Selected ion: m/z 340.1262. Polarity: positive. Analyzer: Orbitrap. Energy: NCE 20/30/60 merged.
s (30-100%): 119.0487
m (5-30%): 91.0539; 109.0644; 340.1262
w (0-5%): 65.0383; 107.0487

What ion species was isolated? [M+H]+
Formula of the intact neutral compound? C16H16F3N3O2
Elucidated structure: Cc1ccccc1C(=O)N1CCCC(c2nnc(C(F)(F)F)o2)C1
